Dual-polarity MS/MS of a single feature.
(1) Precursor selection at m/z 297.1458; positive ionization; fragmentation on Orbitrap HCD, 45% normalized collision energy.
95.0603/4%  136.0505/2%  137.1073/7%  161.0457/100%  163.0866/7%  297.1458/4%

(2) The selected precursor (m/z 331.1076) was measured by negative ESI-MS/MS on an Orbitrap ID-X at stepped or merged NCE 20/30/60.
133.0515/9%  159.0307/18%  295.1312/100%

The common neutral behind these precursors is 296.1385 from 297.1458 as [M+H]+, 296.1382 from 331.1076 as [M+Cl]-.
FORMULA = C15H16N6O
FRAGMENTS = from the [M+H]+ precursor, 163.0866 C9H11N2O+, 161.0457 C7H5N4O+, 137.1073 C8H13N2+, 95.0603 C5H7N2+
SMILES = c1(C(=O)Nc2ccc3ncnn3c2)c2c(nn1C)CCCC2
